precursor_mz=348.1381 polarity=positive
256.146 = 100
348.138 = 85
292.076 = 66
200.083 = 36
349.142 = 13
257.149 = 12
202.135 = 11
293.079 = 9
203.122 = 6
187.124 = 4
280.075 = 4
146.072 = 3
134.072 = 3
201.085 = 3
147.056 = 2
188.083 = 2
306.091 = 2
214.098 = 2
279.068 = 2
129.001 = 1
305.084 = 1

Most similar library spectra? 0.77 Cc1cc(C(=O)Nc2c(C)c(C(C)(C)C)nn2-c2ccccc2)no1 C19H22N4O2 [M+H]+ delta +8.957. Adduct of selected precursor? [M+H]+. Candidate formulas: C17H21N3O3S (+1.3 ppm), C17H24ClF2NS (+6.4 ppm), C9H22FN5O6S (+9.6 ppm); 71 CHNOPSFCl formulas within 10 ppm. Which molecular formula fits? C17H21N3O3S. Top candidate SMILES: N1(c2ccc(-c3noc(C4CCS(=O)(=O)C4)n3)cc2)CCCCC1. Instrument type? Bruker timsTOF Pro 2. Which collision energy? 40 eV. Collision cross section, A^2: 194.0.
